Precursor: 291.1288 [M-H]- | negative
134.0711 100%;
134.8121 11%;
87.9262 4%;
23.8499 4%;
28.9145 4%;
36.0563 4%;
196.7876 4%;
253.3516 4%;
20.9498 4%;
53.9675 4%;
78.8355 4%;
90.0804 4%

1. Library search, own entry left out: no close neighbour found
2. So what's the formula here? C14H20N4OS
3. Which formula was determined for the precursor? C14H19N4OS-
4. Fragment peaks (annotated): 134.0711 C7H8N3-
5. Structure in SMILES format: CC1(CNC(=O)Nc2cnc(C3CC3)nc2)CCCS1
6. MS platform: Bruker timsTOF Pro 2
7. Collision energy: stepped 20/40/60 eV
8. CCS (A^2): 185.6
